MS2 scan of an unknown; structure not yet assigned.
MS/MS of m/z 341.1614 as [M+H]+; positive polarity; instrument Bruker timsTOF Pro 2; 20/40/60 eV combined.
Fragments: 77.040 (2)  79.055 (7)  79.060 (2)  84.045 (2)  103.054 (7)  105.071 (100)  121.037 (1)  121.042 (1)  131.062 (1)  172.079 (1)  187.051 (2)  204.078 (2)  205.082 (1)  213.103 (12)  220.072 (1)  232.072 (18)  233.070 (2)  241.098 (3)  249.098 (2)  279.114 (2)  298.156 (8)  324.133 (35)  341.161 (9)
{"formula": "C18H20N4O3", "smiles": "Cc1ccc(CN2C(=O)CCC2C(=O)Nc2c[nH]c(C(N)=O)c2)cc1"}
